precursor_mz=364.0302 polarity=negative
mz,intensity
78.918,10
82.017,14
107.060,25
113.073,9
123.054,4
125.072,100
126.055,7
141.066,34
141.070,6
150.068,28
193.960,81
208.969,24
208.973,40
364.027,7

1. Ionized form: [M-H]-
2. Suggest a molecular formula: C15H16BrN3O3
3. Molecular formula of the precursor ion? C15H15BrN3O3-
4. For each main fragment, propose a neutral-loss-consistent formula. 150.068 C7H8N3O-; 82.017 C3H2N2O-; 78.918 Br-
5. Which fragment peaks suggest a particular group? 78.918 = bromide
6. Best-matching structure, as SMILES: C(c1cccc(Br)c1)c1noc(CN2CCCC2C(=O)O)n1
7. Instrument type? Bruker timsTOF Pro 2
8. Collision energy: 20 eV
9. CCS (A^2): 181.4
